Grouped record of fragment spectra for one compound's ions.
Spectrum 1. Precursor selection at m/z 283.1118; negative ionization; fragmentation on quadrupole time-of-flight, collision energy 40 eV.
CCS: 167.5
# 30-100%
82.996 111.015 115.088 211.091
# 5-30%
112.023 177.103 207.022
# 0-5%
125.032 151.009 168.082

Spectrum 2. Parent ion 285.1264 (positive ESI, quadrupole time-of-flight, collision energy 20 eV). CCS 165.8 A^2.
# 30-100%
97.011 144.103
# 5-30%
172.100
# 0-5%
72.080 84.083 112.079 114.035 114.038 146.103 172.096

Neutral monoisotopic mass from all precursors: 284.1191 from 283.1118 as [M-H]-; 284.1191 from 285.1264 as [M+H]+.
Elemental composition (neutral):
C13H20N2O3S
Annotate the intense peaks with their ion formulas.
from the [M+H]+ precursor, 144.103 C7H14NO2+, 114.038 C5H8NS+, 97.011 C5H5S+, 84.083 C5H10N+
Structure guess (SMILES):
COCC(=O)NC(C(=O)NCc1ccsc1)C(C)C
